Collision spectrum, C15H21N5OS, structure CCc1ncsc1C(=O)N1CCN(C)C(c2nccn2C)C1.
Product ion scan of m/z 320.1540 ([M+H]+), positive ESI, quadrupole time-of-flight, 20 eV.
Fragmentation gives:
strong (>30%): 320.1541 238.1010 83.0600
medium (5-30%): 240.0982 98.0838
weak (<5%): 140.0168 97.0762
CCS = 171.4
